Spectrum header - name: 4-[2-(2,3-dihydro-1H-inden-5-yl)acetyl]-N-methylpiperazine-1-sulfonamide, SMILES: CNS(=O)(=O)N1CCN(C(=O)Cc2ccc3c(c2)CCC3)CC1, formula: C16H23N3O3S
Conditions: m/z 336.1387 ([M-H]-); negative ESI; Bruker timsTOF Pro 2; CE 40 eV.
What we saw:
strong (>30%): 178.0654 [C5H12N3O2S-]
medium (5-30%): 92.9893 [CH3NO2S-] 93.9970 [CH4NO2S-] 109.0076 [CH5N2O2S-] 131.0862 [C10H11-] 157.0657 [C11H9O-] 243.1507 [C15H19N2O-]
weak (<5%): 135.0230 [C3H7N2O2S-]
CCS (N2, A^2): 186.6
